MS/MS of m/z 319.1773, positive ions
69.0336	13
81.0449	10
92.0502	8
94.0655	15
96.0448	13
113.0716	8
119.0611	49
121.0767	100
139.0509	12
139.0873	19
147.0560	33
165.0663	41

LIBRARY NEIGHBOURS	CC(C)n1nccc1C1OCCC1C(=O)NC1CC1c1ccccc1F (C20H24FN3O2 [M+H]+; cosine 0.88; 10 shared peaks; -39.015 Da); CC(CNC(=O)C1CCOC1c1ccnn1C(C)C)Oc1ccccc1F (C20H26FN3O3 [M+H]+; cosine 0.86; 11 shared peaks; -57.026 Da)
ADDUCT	[M+H]+
CANDIDATE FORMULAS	C16H22N4O3 (+2.6 ppm), C15H27ClN2O3 (-3.1 ppm), C11H22F4N4O2 (+6.7 ppm); 23 CHNOPSFCl formulas within 10 ppm
FORMULA	C16H22N4O3
PRECURSOR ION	C16H23N4O3+
FRAGMENTS	165.0663 C8H9N2O2+; 121.0767 C7H9N2+; 119.0611 C7H7N2+
SMILES	Cc1cc(CNC(=O)C2CCOC2c2ccnn2C(C)C)on1
INSTRUMENT	Bruker timsTOF Pro 2
COLLISION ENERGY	40 eV
CCS	169.3
